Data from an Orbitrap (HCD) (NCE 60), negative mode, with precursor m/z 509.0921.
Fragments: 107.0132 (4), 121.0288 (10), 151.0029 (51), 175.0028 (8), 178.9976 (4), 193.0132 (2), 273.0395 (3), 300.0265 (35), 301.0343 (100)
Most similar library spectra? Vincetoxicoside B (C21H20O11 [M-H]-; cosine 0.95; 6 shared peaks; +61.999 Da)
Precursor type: [M+HCOO]-
Candidate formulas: C12H19F3N6O8S (+0.4 ppm), C16H29ClO9S2 (-0.5 ppm), C16H27Cl2FN2O6S (-2.6 ppm), C21H20O12 (-3.4 ppm); 205 CHNOPSFCl formulas within 5 ppm
What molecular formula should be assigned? C21H20O12
Identify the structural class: Flavonoids
NP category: Shikimates and Phenylpropanoids > Flavonoids
Functional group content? phenol; alcohol; glycoside; benzene ring
Structure, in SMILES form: O=c1c(O)c(-c2ccc(O)c(O)c2)oc2cc(OC3OC(CO)C(O)C(O)C3O)cc(O)c12
Molecule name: Quercimeritrin
Occurs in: Salix purpurea, Salix pentandroides, Salix caprea, among others
